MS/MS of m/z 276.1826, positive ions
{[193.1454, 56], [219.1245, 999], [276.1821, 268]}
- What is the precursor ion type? [M+H]+
- Neutral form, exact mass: 275.1746
- Deduce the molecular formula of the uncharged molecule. C14H21N5O
- Which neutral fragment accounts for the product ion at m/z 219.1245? C3H7N
- Contained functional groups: urea; piperidine
- Translate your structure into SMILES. C(=C)CNC(=O)N1CCCC(c2n[nH]c(C3CC3)n2)C1
- Instrument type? Bruker timsTOF Pro 2
- CE: 20 eV
- CCS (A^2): 163.3
